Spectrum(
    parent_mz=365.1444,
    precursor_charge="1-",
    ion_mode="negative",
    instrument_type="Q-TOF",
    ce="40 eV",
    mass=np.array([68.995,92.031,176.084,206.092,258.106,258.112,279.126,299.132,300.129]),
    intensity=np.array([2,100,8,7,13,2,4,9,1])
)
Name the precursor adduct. [M+HCOO]-. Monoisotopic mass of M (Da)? 320.1460. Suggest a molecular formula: C13H19F3N4O2. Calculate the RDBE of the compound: 5. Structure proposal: C1CC(NC(=O)NC(C)C(F)(F)F)C(c2cnn(C)c2C)O1. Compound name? 1-[(2R,3S)-2-(1,5-dimethyl-1H-pyrazol-4-yl)oxolan-3-yl]-3-[(2S)-1,1,1-trifluoropropan-2-yl]urea.
